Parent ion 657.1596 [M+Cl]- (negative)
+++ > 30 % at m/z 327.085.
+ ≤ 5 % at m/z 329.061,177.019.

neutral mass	622.1898
formula	C29H34O15
precursor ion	C29H34ClO15-
rdbe	13
smiles	COc1c(OC)cc(OC2OC(CO)C(O)C(O)C2OC2OCC(O)C(O)C2O)c2c(=O)c(-c3ccc(OC)cc3)coc12
instrument	Orbitrap ID-X
collision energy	NCE 20
